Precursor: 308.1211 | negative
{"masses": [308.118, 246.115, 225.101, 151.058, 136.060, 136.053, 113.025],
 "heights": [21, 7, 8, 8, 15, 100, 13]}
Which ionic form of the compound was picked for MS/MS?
[M-H]-
Formula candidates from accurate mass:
C15H17F2N3O2 (-1.6 ppm), C12H24ClN3O2S (+1.9 ppm), C8H17F2N9S (-3.9 ppm), C17H21ClFNO (-3.9 ppm), C9H19F4N3O4 (-9.0 ppm); 33 CHNOPSFCl formulas within 10 ppm
Neutral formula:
C15H17F2N3O2
Detected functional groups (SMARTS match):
urea; benzene ring; aryl fluoride
2D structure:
CCC(NC(=O)NCc1cc(C)no1)c1ccc(F)cc1F
Instrument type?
Bruker timsTOF Pro 2
Collision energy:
20 eV
CCS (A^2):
170.6
